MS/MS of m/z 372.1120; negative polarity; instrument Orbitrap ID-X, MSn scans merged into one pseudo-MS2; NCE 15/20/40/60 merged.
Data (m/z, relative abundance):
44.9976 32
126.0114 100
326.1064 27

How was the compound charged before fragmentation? [M+HCOO]-
What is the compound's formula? C18H18ClN3O
Give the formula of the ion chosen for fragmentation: C19H19ClN3O3-
Fragment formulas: 326.1064 C18H17ClN3O-, 126.0114 C6H5ClN-
Structural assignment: Cc1cc2cc(CNC(=O)Nc3ccc(Cl)cc3)ccc2n1C
